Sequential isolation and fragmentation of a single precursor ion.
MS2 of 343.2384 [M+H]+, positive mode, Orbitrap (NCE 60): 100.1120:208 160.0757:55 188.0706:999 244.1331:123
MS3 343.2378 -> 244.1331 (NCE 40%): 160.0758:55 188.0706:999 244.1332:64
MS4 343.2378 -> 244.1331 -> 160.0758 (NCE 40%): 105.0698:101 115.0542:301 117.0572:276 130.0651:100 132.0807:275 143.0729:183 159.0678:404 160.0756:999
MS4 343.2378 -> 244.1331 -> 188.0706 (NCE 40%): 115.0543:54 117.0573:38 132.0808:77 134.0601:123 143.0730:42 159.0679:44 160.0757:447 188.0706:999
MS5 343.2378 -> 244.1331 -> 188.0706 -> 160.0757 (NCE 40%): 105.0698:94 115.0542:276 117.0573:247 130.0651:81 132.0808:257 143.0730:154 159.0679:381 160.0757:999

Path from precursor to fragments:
C21H31N2O2+ -(C6H13N)-> C15H18NO2+ -(C5H8O)-> C10H10NO+
C21H31N2O2+ -(C6H13N)-> C15H18NO2+ -(C4H8)-> C11H10NO2+ -(CO)-> C10H10NO+
{"formula": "C21H30N2O2", "smiles": "Cc1[nH]c2ccc(OCC(C)C)cc2c(=O)c1CN1CCC(C)CC1"}
